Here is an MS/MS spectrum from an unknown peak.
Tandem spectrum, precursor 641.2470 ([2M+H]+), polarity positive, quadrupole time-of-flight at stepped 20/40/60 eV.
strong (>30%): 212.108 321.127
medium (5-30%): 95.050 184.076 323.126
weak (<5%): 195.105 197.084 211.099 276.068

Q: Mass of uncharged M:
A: 320.1195
Q: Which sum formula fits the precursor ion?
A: C32H41N4O6S2+
Q: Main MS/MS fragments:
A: 321.127 C16H21N2O3S+; 212.108 C14H14NO+; 184.076 C12H10NO+; 95.050 C6H7O+
Q: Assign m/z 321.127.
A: C16H21N2O3S+
Q: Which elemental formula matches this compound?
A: C16H20N2O3S
Q: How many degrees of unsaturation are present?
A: 8
Q: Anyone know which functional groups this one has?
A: amide, sulfonamide, benzene ring
Q: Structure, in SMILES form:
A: CCNS(=O)(=O)c1ccc2c(c1)N(C(=O)C1=CCCC1)CC2
